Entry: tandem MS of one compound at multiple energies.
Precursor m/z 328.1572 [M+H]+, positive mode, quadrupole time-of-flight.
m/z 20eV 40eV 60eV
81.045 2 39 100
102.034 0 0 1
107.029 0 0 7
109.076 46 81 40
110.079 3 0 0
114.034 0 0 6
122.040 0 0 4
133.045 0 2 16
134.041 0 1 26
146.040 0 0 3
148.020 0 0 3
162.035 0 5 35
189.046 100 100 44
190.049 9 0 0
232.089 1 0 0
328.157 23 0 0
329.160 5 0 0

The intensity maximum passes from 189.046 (C10H6FN2O+) at low energy to 81.045 (C4H5N2+) at high energy.
1. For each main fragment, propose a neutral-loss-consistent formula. 189.046 C10H6FN2O+, 109.076 C6H9N2+, 81.045 C4H5N2+
2. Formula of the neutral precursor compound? C17H18FN5O
3. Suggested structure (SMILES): CCn1cc(CN(C)C(=O)c2c[nH]nc2-c2ccccc2F)cn1
4. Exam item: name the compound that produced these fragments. N-[(1-ethyl-1H-pyrazol-4-yl)methyl]-3-(2-fluorophenyl)-N-methyl-1H-pyrazole-4-carboxamide
